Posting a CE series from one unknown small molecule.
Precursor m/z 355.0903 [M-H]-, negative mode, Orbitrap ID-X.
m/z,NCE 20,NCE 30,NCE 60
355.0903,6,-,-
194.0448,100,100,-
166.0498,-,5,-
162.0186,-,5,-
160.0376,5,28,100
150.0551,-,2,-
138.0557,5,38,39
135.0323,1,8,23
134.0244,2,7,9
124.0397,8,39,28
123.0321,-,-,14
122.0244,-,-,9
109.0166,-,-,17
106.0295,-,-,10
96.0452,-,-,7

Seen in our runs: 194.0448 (C9H8NO4-) tops the low-energy scan, 160.0376 (C7H5F3N-) tops the high-energy scan.
{"formula": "C16H15F3N2O4", "smiles": "COc1cn(CC(=O)Nc2cccc(C(F)(F)F)c2)c(CO)cc1=O"}
